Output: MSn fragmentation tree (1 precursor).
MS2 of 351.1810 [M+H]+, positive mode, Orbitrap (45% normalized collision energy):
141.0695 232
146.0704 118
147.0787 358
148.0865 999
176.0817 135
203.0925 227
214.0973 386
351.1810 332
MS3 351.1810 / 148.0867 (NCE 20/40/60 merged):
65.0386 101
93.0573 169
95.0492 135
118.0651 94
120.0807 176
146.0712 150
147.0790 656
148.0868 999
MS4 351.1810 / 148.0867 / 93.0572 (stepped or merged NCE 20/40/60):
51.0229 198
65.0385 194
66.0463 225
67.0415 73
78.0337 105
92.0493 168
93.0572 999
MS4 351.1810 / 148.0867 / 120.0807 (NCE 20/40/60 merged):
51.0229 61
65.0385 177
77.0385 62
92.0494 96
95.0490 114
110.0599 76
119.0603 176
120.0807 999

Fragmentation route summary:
C20H23N4O2+, minus C12H13NO2 gives C8H10N3+, minus C2H3N2 gives C6H7N+
C20H23N4O2+, minus C12H13NO2 gives C8H10N3+, minus N2 gives C8H10N+
1. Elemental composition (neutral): C20H22N4O2
2. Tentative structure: Cc1cc(C(=O)N2CCC(CO)(c3ccccc3)C2)c2c(C)[nH]nc2n1
